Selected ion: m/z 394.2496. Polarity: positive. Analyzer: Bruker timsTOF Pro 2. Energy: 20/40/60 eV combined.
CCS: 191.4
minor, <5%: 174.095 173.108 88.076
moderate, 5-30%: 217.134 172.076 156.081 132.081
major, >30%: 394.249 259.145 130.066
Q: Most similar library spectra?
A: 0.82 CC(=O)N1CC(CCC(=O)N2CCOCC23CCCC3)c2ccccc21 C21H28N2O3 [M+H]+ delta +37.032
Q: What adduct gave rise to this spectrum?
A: [M+H]+
Q: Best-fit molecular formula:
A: C24H31N3O2
Q: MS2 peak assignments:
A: 259.145 C15H19N2O2+, 172.076 C11H10NO+, 130.066 C9H8N+
Q: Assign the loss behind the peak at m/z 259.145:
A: C9H13N
Q: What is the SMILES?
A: Cc1cccc(N(CC)CCNC(=O)CCC2CN(C(C)=O)c3ccccc32)c1
